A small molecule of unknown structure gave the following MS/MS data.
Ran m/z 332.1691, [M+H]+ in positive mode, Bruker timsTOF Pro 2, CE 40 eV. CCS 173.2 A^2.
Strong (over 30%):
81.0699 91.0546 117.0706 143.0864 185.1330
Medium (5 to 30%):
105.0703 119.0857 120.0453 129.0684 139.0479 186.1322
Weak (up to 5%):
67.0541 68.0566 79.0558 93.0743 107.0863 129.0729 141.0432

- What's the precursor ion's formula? C19H26NO2S+
- MS2 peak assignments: 185.1330 C14H17+, 117.0706 C9H9+, 91.0546 C7H7+
- Suggest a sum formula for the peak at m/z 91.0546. C7H7+
- Lost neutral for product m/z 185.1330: C5H9NO2S
- Which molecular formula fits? C19H25NO2S
- Substructures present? amide, benzene ring
- Annotation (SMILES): O=C(N1CCS(=O)CC1)C1(Cc2ccccc2)CC2CCC1C2
